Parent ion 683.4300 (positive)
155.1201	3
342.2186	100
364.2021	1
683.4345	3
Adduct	[2M+H]+
Formula	C20H27N3O2
Fragments	342.2186 C20H28N3O2+
Smiles	O=C(NCCC1Cc2ccccc2C1)NCC1CC(=O)N(C2CC2)C1
Instrument	Bruker timsTOF Pro 2
Collision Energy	20 eV
Ccs	256.0
